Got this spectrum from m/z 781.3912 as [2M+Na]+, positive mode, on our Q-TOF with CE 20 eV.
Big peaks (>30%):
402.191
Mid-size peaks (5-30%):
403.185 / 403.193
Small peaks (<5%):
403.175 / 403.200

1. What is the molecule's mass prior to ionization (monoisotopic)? 379.2008
2. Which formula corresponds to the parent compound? C21H25N5O2
3. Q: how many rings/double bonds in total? 12
